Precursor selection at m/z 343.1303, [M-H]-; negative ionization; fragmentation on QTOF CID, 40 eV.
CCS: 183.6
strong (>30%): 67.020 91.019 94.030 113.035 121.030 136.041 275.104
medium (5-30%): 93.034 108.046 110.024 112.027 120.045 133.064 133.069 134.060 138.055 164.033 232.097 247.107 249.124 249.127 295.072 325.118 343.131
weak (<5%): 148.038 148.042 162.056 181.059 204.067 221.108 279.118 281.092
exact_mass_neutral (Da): 344.1372. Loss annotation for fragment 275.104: C4H4O. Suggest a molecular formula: C18H20N2O5. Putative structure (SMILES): CC(NC(=O)c1ccoc1)C(=O)NC(C)(C)c1ccc2c(c1)OCO2.
